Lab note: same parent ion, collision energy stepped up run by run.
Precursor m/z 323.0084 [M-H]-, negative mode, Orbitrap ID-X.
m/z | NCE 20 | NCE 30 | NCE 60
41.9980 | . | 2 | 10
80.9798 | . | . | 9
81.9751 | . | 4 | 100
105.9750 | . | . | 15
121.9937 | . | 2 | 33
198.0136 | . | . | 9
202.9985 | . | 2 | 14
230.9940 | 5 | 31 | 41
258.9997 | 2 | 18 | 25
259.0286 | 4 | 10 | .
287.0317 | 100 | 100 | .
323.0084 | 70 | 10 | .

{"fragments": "287.0317 C14H11N2OS2-; 121.9937 C5H2N2S-; 105.9750 C5NS-", "formula": "C14H13ClN2OS2", "smiles": "O=C(NN=Cc1ccc(Cl)s1)c1csc2c1CCCC2", "name": "N'-[(5-chloro-2-thienyl)methylene]-4,5,6,7-tetrahydro-1-benzothiophene-3-carbohydrazide"}
